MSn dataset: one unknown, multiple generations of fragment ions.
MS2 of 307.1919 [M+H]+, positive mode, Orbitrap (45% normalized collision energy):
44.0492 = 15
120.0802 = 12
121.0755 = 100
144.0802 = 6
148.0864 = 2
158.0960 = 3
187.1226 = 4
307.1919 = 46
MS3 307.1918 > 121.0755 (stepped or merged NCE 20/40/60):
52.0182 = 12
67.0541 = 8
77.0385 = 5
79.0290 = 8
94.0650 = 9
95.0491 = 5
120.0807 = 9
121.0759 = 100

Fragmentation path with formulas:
C19H23N4+ -(C12H14N2)-> C7H9N2+
Molecular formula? C19H22N4. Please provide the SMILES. c1ccc(N2CC3CN(c4cc(C5CC5)ncn4)CC3C2)cc1. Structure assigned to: 4-cyclopropyl-6-{5-phenyl-octahydropyrrolo[3,4-c]pyrrol-2-yl}pyrimidine.
